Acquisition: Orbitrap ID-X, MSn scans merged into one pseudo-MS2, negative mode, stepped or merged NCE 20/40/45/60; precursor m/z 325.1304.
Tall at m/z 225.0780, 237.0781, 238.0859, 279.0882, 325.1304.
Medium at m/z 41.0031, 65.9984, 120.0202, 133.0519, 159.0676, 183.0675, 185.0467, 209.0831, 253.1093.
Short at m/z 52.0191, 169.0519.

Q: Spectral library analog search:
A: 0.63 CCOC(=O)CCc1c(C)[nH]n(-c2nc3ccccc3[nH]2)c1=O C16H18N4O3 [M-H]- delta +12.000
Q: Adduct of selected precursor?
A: [M-H]-
Q: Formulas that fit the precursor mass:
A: C17H18N4O3 (-0.7 ppm), C17H26O2S2 (+0.8 ppm), C12H18F4N4O2 (+3.3 ppm), C17H21ClF2N2 (+4.7 ppm); 24 CHNOPSFCl formulas within 5 ppm
Q: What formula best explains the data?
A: C17H18N4O3
Q: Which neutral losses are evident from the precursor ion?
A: C2H6O (ethanol) to 279.0882
Q: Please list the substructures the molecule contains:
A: ester; benzene ring; pyrimidine
Q: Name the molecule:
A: ethyl 3-(5-methyl-7-oxo-2-phenyl-4,7-dihydro[1,2,4]triazolo[1,5-a]pyrimidin-6-yl)propanoate
Q: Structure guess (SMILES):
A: Cc1nc2nc(-c3ccccc3)[nH]n2c(=O)c1CCC(=O)OCC
